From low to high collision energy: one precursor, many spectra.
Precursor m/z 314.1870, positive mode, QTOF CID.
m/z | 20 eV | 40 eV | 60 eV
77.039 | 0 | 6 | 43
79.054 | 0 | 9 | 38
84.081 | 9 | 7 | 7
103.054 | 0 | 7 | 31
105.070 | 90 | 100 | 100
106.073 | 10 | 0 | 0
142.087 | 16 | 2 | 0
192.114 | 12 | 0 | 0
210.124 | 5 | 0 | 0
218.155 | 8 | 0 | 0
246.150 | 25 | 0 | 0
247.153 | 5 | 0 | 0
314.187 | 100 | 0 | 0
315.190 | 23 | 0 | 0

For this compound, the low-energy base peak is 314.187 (C18H24N3O2+) and the high-energy base peak is 105.070 (C8H9+).
adduct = [M+H]+
formula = C18H23N3O2
smiles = O=C(COCCc1ccccc1)N1CCCC(n2cccn2)C1
